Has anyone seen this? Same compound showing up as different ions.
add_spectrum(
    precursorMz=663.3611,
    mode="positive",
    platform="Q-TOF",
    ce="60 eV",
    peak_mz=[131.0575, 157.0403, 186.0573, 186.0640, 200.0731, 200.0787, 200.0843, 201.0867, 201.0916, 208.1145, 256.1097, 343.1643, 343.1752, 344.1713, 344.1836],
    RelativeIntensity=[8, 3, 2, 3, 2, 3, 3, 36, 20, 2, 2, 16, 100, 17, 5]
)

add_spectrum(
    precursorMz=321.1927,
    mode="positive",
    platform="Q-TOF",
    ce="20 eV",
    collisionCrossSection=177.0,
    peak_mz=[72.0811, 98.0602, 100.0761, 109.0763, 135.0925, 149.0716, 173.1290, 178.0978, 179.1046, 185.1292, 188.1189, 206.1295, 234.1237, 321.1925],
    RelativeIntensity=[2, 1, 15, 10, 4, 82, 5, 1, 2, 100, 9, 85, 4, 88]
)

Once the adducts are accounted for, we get 320.1859 from 663.3611 as [2M+Na]+; 320.1854 from 321.1927 as [M+H]+.
formula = C16H24N4O3
fragments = from the [M+H]+ precursor, 206.1295 C11H16N3O+, 185.1292 C9H17N2O2+, 149.0716 C8H9N2O+, 109.0763 C6H9N2+, 100.0761 C5H10NO+
smiles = C1CN(C(=O)C(C)N(C)CC(=O)Nc2cccc(C)n2)CCO1
